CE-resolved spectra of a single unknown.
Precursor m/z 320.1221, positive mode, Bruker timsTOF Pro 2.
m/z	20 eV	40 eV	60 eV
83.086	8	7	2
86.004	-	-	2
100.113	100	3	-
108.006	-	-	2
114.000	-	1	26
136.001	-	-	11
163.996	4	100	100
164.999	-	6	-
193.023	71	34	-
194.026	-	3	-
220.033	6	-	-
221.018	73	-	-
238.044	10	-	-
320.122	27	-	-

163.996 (C5HF3NO2+) becomes the base peak at high energy, while 100.113 (C6H14N+) holds that role at low energy.
1. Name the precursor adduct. [M+H]+
2. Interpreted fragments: 221.018 C7H4F3N2O3+, 193.023 C6H4F3N2O2+, 163.996 C5HF3NO2+, 136.001 C4HF3NO+, 100.113 C6H14N+
3. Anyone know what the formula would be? C13H16F3N3O3
4. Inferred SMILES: O=C(CNC(=O)c1ncoc1C(F)(F)F)NC1CCCCC1
